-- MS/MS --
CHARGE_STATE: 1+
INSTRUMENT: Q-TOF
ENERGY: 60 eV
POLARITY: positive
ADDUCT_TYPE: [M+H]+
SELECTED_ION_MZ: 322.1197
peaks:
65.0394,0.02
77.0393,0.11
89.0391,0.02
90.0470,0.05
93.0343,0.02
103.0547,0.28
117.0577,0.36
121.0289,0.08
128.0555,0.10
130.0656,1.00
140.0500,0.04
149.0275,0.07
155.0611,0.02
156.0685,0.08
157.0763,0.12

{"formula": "C18H15N3O3", "smiles": "O=C(O)c1ccc(C(=O)NCc2ccccc2-n2cccn2)cc1"}
